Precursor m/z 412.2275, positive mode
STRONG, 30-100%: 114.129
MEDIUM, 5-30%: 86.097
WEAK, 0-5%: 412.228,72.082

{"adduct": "[M+H]+", "neutral_mass": "411.2192", "formula": "C20H33N3O4S", "precursor_ion": "C20H34N3O4S+", "smiles": "CCCN(CCC)CC(=O)Nc1ccc(S(=O)(=O)N2CC(C)OC(C)C2)cc1", "instrument": "Bruker timsTOF Pro 2", "collision_energy": "40 eV", "ccs": "215.4"}
